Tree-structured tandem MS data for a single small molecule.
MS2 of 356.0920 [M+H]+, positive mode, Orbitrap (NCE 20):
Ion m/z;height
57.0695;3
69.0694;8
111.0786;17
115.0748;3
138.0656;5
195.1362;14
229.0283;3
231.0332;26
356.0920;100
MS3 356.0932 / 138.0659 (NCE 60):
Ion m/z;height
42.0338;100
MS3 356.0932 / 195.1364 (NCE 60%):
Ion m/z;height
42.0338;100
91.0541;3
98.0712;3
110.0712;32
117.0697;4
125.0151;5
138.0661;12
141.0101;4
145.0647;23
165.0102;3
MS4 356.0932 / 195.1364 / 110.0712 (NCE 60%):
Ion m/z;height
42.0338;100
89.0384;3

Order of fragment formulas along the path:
C16H20Cl2N3O2+, minus C10H12Cl2O gives C6H8N3O+
C16H20Cl2N3O2+, minus C6H3Cl2O gives C10H17N3O+, minus C5H9O gives C5H8N3+
- Deduce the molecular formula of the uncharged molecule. C16H19Cl2N3O2
- Suggested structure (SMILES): Cc1nc(C)n(C(Oc2ccc(Cl)cc2Cl)C(=O)C(C)(C)C)n1
